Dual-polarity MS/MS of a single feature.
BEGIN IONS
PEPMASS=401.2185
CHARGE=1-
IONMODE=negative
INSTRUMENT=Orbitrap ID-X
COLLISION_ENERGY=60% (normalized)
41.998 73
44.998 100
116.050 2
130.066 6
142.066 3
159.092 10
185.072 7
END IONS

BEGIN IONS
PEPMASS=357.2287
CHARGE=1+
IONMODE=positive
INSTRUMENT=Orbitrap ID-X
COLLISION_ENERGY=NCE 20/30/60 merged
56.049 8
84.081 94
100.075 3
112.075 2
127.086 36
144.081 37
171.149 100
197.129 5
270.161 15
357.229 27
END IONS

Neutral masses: 356.2203 from 401.2185 as [M+HCOO]-; 356.2214 from 357.2287 as [M+H]+.
Question: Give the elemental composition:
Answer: C20H28N4O2
Question: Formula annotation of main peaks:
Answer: from the [M+HCOO]- precursor, 185.072 C11H9N2O-; 159.092 C10H11N2-; 130.066 C9H8N-; 41.998 CNO-
Question: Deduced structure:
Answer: O=C(NCCc1c[nH]c2ccccc12)N1CCCC1CN1CCOCC1
